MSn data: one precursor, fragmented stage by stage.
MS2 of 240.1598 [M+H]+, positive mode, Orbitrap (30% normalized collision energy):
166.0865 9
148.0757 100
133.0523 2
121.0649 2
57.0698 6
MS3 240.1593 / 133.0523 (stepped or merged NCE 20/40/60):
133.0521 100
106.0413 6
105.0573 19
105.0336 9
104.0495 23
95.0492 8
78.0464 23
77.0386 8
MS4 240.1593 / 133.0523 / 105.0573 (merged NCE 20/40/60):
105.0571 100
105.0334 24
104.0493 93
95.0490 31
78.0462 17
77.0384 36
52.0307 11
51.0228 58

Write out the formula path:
C13H22NO3+, minus C5H15O2 gives C8H7NO+, minus CO gives C7H7N+
Question: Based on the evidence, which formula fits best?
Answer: C13H21NO3
Question: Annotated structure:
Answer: C(NC(C)(C)C)C(O)c1ccc(O)c(CO)c1
Question: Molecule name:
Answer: Salbutamol
